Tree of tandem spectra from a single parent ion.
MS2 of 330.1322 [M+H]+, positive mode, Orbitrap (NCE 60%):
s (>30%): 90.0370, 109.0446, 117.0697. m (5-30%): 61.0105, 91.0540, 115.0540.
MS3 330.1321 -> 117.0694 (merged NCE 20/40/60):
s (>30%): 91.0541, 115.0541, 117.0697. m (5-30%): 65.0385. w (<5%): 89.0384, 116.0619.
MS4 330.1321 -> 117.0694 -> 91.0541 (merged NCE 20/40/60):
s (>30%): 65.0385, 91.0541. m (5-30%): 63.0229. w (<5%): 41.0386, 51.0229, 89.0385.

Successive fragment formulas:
C19H21FNOS+ -(C10H12FNOS)-> C9H9+ -(C2H2)-> C7H7+
Formula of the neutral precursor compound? C19H20FNOS. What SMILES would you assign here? O=C(Cc1ccc(F)cc1)N1CCSC(c2ccccc2)CC1.
